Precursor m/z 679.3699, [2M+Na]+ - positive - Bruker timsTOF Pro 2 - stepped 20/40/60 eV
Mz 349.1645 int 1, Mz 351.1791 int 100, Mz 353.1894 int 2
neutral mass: 328.1899
formula: C18H24N4O2
fragments: 351.1791 C18H24N4NaO2+
